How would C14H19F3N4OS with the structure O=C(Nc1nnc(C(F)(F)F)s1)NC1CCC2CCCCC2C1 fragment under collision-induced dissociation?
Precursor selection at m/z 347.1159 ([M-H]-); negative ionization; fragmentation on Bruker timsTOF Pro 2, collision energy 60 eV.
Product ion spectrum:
m/z          Rel. Int. %  ion
======================================
68.9948      4            CF3-
72.9857      24
109.0009     31
112.9671     100
126.9701     18
167.9846     90           C3HF3N3S-
CCS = 183.7
